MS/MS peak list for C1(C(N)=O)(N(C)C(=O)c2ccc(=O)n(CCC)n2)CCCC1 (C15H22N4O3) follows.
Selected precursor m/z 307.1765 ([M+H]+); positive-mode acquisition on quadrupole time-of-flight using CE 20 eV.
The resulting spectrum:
{"peak_mz": [109.079, 112.074, 154.061, 155.152, 165.067, 220.098, 220.106, 262.154, 263.153, 307.173], "height": [3, 6, 6, 8, 8, 2, 8, 100, 7, 32], "annotation": ["", "C6H10NO+", "C6H8N3O2+", "", "C8H9N2O2+", "", "C11H14N3O2+", "C14H20N3O2+", "", "C15H23N4O3+"]}
CCS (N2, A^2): 174.9
